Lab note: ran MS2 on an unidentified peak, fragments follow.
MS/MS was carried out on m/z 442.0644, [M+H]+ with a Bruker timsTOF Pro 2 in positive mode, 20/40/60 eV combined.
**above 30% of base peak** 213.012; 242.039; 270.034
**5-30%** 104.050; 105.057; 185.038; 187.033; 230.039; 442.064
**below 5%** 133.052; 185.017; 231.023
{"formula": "C19H15N5O4S2", "smiles": "NS(=O)(=O)c1cccc(NC(=O)Cn2cnc3c(-c4ccccc4)nsc3c2=O)c1", "name": "2-{7-oxo-3-phenyl-6H,7H-[1,2]thiazolo[4,5-d]pyrimidin-6-yl}-N-(3-sulfamoylphenyl)acetamide"}
